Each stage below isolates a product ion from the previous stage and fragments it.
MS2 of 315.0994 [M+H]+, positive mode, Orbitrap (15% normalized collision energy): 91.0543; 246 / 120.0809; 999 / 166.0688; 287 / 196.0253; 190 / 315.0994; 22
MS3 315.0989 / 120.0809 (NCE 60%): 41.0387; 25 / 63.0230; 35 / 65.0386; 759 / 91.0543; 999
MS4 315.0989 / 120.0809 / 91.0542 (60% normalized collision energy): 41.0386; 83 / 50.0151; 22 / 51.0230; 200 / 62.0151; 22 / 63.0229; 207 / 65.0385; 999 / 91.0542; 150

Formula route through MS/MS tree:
C17H19N2S2+, minus C9H9NS2 gives C8H10N+, minus CH3N gives C7H7+
{"formula": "C17H18N2S2", "class": "Benzenoids > Benzene and substituted derivatives > Benzylamines", "name": "Sulbentine", "smiles": "S=C1SCN(Cc2ccccc2)CN1Cc1ccccc1"}
